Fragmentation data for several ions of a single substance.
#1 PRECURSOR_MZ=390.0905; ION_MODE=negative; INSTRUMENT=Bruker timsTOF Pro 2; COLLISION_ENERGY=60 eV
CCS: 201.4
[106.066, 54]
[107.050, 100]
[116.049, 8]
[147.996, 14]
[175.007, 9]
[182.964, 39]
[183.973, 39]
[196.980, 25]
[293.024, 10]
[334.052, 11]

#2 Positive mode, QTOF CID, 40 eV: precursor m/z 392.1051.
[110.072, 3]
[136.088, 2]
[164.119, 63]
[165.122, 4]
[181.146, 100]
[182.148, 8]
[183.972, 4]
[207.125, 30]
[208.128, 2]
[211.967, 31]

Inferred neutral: 391.0978 from 390.0905 as [M-H]-, 391.0978 from 392.1051 as [M+H]+
Composition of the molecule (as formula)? C18H19Cl2N5O
Peak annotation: from the [M-H]- precursor, 183.973 C8H4Cl2N-, 182.964 C8H3Cl2N-, 147.996 C8H3ClN-, 107.050 C7H7O-, 106.066 C7H8N-
Any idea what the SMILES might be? c1nnc(CC2CCN(C(=O)c3[nH]c4ccc(Cl)cc4c3Cl)CC2)n1C
